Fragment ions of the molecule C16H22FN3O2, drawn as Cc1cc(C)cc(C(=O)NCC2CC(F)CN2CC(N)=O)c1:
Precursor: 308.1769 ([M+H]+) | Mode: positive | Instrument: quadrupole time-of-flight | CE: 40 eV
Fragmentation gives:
质荷比        相对强度
=====================
77.040     2
79.056     4
94.066     12
103.055    3
105.071    39
114.072    15
133.066    100
159.094    3
CCS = 177.5
